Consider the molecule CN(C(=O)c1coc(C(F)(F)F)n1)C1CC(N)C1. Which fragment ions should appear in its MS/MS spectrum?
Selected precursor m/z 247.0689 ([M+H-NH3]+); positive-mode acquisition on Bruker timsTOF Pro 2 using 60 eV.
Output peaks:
S above 30% of base peak:
108.006 [C3HF3N+]
M 5-30%:
68.995 [CF3+]; 163.996 [C5HF3NO2+]; 136.001 [C4HF3NO+]
W below 5%:
68.050 [C4H6N+]; 88.000; 80.996
CCS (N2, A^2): 146.8
